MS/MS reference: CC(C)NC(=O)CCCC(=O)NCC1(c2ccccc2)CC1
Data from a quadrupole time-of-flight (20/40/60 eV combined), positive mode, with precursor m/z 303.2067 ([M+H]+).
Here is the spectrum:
# m/z	intensità
86.060	0.58
91.054	0.67
103.055	0.61
114.055	0.53
128.108	0.22
131.086	1.00
156.103	1.00
244.134	0.59
